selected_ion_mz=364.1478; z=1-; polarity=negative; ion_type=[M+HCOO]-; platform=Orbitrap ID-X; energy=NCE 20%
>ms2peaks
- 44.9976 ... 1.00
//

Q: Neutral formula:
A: C17H19F2N3O
Q: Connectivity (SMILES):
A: O=C(C1CCC(F)(F)CC1)N1CC(n2cnc3ccccc32)C1
